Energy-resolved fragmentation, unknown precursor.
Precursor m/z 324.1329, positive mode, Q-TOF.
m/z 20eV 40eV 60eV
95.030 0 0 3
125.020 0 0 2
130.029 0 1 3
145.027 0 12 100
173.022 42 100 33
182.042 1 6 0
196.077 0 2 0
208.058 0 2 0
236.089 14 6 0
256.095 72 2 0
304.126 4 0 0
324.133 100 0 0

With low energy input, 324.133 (C16H17F3N3O+) is the prominent product ion; with high energy input, 145.027 (C7H4F3+) is.
Question: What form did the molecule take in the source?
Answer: [M+H]+
Question: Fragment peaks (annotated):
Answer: 256.095 C13H13F3NO+, 236.089 C13H12F2NO+, 173.022 C8H4F3O+, 145.027 C7H4F3+
Question: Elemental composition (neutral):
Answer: C16H16F3N3O
Question: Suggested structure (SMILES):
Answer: O=C(c1ccccc1C(F)(F)F)N1CCCC(n2cccn2)C1
